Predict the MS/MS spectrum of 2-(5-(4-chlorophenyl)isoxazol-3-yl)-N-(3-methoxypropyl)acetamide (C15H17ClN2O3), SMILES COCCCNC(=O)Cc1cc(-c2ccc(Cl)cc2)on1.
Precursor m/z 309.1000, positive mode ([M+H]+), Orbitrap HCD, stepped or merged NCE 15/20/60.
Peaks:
>30% | 277.074 [C14H14ClN2O2+]
5-30% | 138.994; 220.016 [C11H7ClNO2+]; 309.100 [C15H18ClN2O3+]; 164.026 [C9H7ClN+]; 249.042 [C12H10ClN2O2+]; 137.015
<5% | 219.032 [C11H8ClN2O+]; 125.015 [C7H6Cl+]; 58.065 [C3H8N+]; 151.018; 192.021 [C10H7ClNO+]
